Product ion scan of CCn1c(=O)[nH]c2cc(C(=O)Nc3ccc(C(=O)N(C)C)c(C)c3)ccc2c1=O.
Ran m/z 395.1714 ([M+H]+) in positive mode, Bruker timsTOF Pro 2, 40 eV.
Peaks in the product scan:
72.044 (60, C3H6NO+), 107.050 (5), 134.060 (31, C8H8NO+), 135.045 (90), 189.065 (7, C10H9N2O2+), 217.061 (100, C11H9N2O3+), 307.071 (12, C17H11N2O4+), 350.114 (92, C19H16N3O4+)
Ion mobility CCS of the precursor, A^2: 209.8
